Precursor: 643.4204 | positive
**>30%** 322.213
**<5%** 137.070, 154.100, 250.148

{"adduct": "[2M+H]+", "formula": "C17H27N3O3", "precursor_ion": "C34H55N6O6+", "fragments": "322.213 C17H28N3O3+; 137.070 C7H9N2O+", "smiles": "CCOC1CC(NC(=O)CCc2cncn2C)C12CCOCC2", "instrument": "Bruker timsTOF Pro 2", "collision_energy": "stepped 20/40/60 eV", "ccs": "252.6"}
